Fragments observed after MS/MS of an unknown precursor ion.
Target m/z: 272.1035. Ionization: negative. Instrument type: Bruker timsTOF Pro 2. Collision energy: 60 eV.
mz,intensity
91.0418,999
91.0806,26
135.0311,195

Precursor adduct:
[M-H]-
Monoisotopic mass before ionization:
273.1113
Composition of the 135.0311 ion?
C7H5NO2-
MolecularFormula:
C14H15N3O3
Elucidated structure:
O=C(Nc1ccc(C(=O)OCC)cc1)c1cnn(C)c1
